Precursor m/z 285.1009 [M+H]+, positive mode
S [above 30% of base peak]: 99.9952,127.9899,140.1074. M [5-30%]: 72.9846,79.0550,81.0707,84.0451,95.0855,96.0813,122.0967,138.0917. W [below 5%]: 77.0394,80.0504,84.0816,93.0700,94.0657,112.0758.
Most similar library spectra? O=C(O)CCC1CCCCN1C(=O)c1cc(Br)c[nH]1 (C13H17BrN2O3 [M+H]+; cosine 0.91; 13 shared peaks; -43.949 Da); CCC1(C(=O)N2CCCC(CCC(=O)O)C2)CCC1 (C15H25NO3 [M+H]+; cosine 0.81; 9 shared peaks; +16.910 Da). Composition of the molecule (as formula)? C13H17ClN2O3. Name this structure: 3-[1-(4-chloro-1H-pyrrole-2-carbonyl)piperidin-2-yl]propanoic acid. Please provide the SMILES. O=C(O)CCC1CCCCN1C(=O)c1cc(Cl)c[nH]1. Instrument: Bruker timsTOF Pro 2. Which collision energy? 60 eV. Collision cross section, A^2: 162.3.
